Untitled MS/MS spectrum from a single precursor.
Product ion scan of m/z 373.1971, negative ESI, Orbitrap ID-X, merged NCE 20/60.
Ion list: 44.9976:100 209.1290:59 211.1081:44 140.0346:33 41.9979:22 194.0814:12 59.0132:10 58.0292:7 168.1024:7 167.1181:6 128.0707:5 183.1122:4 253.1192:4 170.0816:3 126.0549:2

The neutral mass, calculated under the [M+HCOO]- assumption, is 373.1971 - 44.9982 = 328.1989 Da.
Mass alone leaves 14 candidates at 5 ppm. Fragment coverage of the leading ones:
C17H29FN2OS +1.3 ppm, 99%
C16H28N2O5 -2.8 ppm, 100%
C20H28N2S +4.8 ppm, 70%
C9H28N8O3S -4.9 ppm, 79%
Parsimony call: C16H28N2O5 (-2.8 ppm, RDBE 4) beats C17H29FN2OS, which covers the fragments equally but needs more heteroatom kinds.
Proposed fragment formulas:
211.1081 C10H15N2O3-, loss of C7H14O4
209.1290 C11H17N2O2-, loss of C6H12O5
140.0346 C6H6NO3-, loss of C11H23NO4
44.9976 CHO2-, loss of C16H28N2O5
41.9979 CNO-, loss of C16H29NO6; cyanate
Pieces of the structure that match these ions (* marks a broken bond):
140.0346 *C(=O)OC(*)C(=O)NC1CC1
Class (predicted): Carboxylic acids and derivatives / Amino acids, peptides, and analogues
Match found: C16H28N2O5 / CCCC(NC(=O)OC(C)(C)C)C(OC(C)=O)C(=O)NC1CC1
